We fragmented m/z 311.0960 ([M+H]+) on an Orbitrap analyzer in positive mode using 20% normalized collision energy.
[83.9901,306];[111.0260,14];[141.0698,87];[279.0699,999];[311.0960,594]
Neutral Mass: 310.0888
Formula: C16H14N4OS
Neutral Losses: CH4O (methanol) to 279.0699
Smiles: COCc1nnc2sc(Cc3cccc4ccccc34)nn12
